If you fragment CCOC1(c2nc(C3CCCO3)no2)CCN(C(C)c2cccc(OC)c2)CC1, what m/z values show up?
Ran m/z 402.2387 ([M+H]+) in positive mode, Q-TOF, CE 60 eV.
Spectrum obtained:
tall (over 30%): [79.054 [C6H7+],103.054 [C8H7+],105.070 [C8H9+],135.081 [C9H11O+]]
medium (5 to 30%): [71.049 [C4H7O+],77.039 [C6H5+],91.054 [C7H7+],120.057]
CCS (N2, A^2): 196.6
